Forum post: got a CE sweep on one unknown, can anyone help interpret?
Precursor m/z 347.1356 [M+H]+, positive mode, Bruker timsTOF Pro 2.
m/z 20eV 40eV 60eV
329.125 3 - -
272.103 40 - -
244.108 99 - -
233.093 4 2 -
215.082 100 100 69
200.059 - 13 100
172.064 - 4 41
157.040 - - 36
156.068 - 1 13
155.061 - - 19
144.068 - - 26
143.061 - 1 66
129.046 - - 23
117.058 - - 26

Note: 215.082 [C12H11N2O2+] is the top peak at low CE, replaced by 200.059 [C11H8N2O2+] once the energy is high.
Based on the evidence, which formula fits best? C16H18N4O5
Proposed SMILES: COc1ccc(C)cc1-n1ccc(C(=O)NCC(=O)NCC(=O)O)n1
